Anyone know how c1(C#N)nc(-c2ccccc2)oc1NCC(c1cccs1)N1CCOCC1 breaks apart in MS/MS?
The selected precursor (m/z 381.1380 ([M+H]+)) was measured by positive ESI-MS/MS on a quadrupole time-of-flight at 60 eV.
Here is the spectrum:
169.041,2; 162.002,2; 148.022,7; 141.045,35; 136.022,15; 134.006,5; 121.011,17; 109.011,100; 105.034,5; 104.050,23; 97.011,2; 89.039,10; 88.076,7; 77.039,3
